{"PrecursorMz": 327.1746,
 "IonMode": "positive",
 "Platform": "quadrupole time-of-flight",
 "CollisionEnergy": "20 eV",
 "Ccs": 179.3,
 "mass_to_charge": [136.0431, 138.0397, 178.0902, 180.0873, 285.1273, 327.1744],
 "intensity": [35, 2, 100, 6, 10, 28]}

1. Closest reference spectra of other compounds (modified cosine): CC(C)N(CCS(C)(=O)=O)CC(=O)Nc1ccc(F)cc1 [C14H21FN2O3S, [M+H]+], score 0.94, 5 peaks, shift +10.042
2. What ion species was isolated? [M+H]+
3. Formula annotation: C16H26N2O3S
4. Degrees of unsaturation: 5
5. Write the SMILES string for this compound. CCc1cccc(NC(=O)CN(CCS(C)(=O)=O)C(C)C)c1
